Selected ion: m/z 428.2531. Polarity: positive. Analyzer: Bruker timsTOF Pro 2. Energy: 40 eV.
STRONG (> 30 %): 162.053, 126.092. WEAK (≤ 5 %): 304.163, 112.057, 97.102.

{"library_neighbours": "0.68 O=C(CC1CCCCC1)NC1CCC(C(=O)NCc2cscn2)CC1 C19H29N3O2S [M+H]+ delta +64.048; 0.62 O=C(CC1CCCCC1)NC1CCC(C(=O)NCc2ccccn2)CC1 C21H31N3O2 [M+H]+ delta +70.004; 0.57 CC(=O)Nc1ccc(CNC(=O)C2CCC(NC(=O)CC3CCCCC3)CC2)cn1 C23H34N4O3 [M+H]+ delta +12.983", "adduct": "[M+H]+", "formula": "C22H32F3N3O2", "groups": "amide, trifluoromethyl", "smiles": "Cn1ccc(C(NC(=O)C2CCC(NC(=O)CC3CCCCC3)CC2)C(F)(F)F)c1"}
